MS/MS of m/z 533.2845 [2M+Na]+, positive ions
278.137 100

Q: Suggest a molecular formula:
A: C13H21NO4
Q: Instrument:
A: Bruker timsTOF Pro 2
Q: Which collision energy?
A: stepped 20/40/60 eV
Q: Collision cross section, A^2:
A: 221.6
